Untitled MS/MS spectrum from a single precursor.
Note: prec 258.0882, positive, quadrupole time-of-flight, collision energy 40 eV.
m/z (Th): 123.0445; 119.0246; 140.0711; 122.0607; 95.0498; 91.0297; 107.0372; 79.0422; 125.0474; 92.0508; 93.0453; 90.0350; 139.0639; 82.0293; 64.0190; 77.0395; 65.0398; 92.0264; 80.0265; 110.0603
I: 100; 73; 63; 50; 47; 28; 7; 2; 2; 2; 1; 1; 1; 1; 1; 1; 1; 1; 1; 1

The [M+H]+ assignment implies a neutral mass of 258.0882 - 1.0073 = 257.0809 Da.
Even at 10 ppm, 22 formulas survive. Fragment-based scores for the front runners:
C10H12FN3O4 -1.0 ppm, 99%
C13H11N3O3 +3.4 ppm, 98%
C7H12N7O2P +7.4 ppm, 98%
Equal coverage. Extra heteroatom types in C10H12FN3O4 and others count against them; C13H11N3O3 stands (+3.4 ppm, RDBE 10).
Here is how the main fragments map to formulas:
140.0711 C7H10NO2+, loss of C6H2N2O
123.0445 C7H7O2+, loss of C6H5N3O
122.0607 C7H8NO+, loss of C6H4N2O2
119.0246 C6H3N2O+, loss of C7H9NO2
107.0372 C6H5NO+, loss of C7H7N2O2
95.0498 C6H7O+, loss of C7H5N3O2
91.0297 C5H3N2+, loss of C8H9NO3
Product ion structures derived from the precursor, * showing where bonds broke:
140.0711 *Nc1cc(OC)ccc1O
123.0445 *c1cc(OC)ccc1O
122.0607 *Nc1cc(OC)ccc1*
119.0246 *C(=O)c1cc(C#N)c[nH]1
With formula C13H11N3O3, the structure that explains the spectrum is COc1ccc(O)c(NC(=O)c2cc(C#N)c[nH]2)c1.
